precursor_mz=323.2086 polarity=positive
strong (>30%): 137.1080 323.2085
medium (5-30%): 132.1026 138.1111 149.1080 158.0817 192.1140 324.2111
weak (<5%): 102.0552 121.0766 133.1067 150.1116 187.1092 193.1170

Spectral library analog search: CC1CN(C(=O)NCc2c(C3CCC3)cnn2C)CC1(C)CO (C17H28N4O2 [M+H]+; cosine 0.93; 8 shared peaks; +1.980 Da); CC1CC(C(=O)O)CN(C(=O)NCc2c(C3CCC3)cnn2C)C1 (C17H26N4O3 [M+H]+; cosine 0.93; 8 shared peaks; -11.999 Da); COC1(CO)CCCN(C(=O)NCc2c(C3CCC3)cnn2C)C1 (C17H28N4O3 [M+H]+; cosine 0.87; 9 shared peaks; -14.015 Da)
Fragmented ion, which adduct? [M+H]+
Deduce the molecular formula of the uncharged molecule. C16H26N4O3
Note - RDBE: 6
Any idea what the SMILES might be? COCC1CN(C(=O)NCc2c(C3CCC3)cnn2C)CCO1
Identity: N-[(4-cyclobutyl-1-methyl-1H-pyrazol-5-yl)methyl]-2-(methoxymethyl)morpholine-4-carboxamide
Which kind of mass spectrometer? Bruker timsTOF Pro 2
CE: 20 eV
CCS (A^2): 180.6
